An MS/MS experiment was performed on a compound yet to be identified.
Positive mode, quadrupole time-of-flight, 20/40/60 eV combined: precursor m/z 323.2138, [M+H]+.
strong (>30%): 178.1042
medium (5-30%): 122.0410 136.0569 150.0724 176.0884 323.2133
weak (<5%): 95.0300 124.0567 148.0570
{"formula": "C18H27FN2O2", "smiles": "OC(CNC1CCCN(c2cccc(F)c2)C1)CC1(O)CCC1"}
